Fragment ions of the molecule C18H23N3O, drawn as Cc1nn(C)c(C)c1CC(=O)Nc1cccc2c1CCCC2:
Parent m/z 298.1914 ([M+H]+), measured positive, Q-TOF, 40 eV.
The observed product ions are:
big peaks (above 30% of base peak) at m/z 123.0924 [C7H11N2+].
mid-size peaks (5-30%) at m/z 106.0655 [C7H8N+] 148.1127 [C10H14N+].
small peaks (below 5%) at m/z 151.0870 [C8H11N2O+] 298.1920 [C18H24N3O+].
